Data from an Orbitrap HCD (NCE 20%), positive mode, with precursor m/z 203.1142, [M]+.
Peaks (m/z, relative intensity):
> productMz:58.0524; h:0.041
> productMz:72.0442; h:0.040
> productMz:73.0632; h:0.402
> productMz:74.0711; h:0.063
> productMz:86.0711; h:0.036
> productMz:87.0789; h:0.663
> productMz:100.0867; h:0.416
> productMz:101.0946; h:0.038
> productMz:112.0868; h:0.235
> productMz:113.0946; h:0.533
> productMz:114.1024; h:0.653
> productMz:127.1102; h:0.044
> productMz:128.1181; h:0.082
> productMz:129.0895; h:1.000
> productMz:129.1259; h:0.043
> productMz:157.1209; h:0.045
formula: C7H15N4O3+
smiles: CN=C(NCC1CCOC1)N[N+](=O)O
name: (+)-Dinotefuran
